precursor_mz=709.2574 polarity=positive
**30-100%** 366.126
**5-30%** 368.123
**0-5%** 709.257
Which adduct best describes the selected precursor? [2M+Na]+
Proposed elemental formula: C18H21N3O2S
Instrument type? Bruker timsTOF Pro 2
CE: 20/40/60 eV combined
Collision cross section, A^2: 254.7
